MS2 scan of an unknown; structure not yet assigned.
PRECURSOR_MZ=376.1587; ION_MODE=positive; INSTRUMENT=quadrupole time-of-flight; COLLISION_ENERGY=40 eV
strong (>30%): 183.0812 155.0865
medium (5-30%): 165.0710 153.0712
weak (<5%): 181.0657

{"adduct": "[M+H]+", "formula": "C20H25NO4S", "smiles": "CC(C(=O)NC(C)(C)C)S(=O)(=O)Cc1ccccc1Oc1ccccc1"}
